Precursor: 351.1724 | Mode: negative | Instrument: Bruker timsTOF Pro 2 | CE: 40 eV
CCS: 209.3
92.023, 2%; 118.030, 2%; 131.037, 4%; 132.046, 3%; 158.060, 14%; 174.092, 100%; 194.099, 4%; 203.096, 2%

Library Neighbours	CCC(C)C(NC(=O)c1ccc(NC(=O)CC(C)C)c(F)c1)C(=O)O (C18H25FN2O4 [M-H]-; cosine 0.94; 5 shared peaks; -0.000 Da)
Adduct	[M-H]-
Formula	C18H25FN2O4
Groups	carboxylic acid; amide; benzene ring; aryl fluoride
Smiles	CC(C)CC(=O)Nc1ccc(C(=O)NC(CC(C)C)C(=O)O)cc1F
